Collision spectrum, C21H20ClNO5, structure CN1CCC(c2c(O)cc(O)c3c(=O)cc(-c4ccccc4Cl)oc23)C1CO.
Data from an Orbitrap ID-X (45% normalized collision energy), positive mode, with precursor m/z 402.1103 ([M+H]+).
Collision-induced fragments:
30-100%	44.0491 [C2H6N+]; 341.0571 [C19H14ClO4+]; 359.0677 [C19H16ClO5+]
5-30%	70.0645 [C4H8N+]; 96.0799; 289.0259 [C15H10ClO4+]; 301.0262 [C16H10ClO4+]; 313.0261 [C17H10ClO4+]; 315.0416 [C17H12ClO4+]; 329.0573 [C18H14ClO4+]; 384.0992 [C21H19ClNO4+]; 402.1105 [C21H21ClNO5+]
0-5%	42.0335 [C2H4N+]; 230.0805 [C13H12NO3+]; 327.0421 [C18H12ClO4+]; 353.0576 [C20H14ClO4+]
